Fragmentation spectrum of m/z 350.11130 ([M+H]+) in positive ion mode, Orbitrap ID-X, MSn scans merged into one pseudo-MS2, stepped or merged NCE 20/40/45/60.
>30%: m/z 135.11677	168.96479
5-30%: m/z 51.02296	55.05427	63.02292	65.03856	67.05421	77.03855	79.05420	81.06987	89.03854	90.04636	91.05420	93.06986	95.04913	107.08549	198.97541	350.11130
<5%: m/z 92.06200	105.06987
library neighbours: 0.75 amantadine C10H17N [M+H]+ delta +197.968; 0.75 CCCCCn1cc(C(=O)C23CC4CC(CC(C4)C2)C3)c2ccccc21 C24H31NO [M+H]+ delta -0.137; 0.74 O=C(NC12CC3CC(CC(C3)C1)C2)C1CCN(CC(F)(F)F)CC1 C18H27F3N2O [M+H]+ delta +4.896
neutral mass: 349.1041
formula: C18H24BrNO
smiles: COc1ccc(Br)cc1CNC12CC3CC(CC(C3)C1)C2
name: ABMA
